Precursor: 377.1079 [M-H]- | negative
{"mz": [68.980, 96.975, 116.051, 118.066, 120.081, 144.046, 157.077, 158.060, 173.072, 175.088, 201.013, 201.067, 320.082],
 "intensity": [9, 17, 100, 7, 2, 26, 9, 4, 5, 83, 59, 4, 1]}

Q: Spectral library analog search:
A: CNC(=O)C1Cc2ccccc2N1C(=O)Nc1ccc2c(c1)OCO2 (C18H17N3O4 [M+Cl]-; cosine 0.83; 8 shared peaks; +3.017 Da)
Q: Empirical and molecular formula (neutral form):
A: C20H18N4O2S
Q: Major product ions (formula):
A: 201.013 C10H5N2OS-, 175.088 C10H11N2O-, 144.046 C9H6NO-, 116.051 C8H6N-, 68.980 C3HS-
Q: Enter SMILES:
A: c1ccncc1-c1nc(CC(=O)N2c3ccccc3CC2C(=O)NC)cs1
Q: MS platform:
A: Bruker timsTOF Pro 2
Q: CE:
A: 40 eV
Q: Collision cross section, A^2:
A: 200.9
